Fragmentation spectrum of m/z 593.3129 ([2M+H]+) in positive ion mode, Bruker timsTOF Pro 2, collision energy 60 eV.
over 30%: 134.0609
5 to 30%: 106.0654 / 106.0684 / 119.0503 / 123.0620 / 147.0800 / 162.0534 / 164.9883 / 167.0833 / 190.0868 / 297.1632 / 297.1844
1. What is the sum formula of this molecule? C18H20N2O2
2. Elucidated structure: O=C(c1cc[nH]c1C1CC1)N1CCC(Oc2ccccc2)C1
